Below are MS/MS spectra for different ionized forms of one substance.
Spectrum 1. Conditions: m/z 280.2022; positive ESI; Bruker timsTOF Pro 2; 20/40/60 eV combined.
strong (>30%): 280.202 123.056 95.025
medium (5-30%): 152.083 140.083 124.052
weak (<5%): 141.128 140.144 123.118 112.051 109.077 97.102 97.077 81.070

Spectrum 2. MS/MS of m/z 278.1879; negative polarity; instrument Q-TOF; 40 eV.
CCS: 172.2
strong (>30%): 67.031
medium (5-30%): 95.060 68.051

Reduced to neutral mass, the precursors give 279.1949 from 280.2022 as [M+H]+; 279.1952 from 278.1879 as [M-H]-.
Question: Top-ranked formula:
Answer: C15H25N3O2
Question: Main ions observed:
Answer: from the [M+H]+ precursor, 152.083 C7H10N3O+; 140.083 C6H10N3O+; 124.052 C5H6N3O+; 123.056 C6H7N2O+; 95.025 C4H3N2O+
Question: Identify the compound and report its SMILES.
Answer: CCn1nccc1C(=O)NCC1CCOC1C(C)(C)C
